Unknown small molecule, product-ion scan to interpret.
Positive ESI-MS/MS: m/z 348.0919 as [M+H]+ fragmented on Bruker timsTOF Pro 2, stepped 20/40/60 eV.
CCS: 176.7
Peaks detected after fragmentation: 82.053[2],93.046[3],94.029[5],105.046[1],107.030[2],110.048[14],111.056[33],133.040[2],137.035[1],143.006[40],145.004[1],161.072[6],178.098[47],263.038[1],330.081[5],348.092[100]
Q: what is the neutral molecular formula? C17H15ClFN3O2
Molecular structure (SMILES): N#CCCCOc1cccnc1NC(=O)Cc1c(F)cccc1Cl
Title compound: 2-(2-chloro-6-fluorophenyl)-N-[3-(3-cyanopropoxy)pyridin-2-yl]acetamide
